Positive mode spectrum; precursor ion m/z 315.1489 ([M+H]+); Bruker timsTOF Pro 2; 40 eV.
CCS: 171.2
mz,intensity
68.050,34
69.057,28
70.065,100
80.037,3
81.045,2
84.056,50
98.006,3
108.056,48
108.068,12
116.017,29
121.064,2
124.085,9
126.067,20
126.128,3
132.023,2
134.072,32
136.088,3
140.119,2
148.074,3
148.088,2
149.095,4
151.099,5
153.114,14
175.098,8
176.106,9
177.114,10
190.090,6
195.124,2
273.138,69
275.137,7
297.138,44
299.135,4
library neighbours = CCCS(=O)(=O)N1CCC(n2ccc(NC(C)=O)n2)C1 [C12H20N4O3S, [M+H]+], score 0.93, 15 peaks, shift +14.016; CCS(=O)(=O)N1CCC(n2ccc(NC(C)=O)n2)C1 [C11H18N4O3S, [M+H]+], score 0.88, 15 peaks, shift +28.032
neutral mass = 314.1413
formula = C13H22N4O3S
fragments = 273.138 C11H21N4O2S+; 84.056 C3H6N3+; 70.065 C4H8N+
neutral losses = C2H2O (ketene) to 273.138
diagnostic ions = 70.065 = pyrrolinium (proline/pyrrolidine immonium)
smiles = CCCCS(=O)(=O)N1CCC(n2ccc(NC(C)=O)n2)C1
